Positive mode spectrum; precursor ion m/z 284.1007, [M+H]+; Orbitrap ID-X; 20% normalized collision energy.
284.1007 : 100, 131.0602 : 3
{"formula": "C13H12F3N3O", "fragments": "131.0602 C8H7N2+", "smiles": "O=C(Cc1c[nH]c2ncccc12)N1CC(C(F)(F)F)C1"}
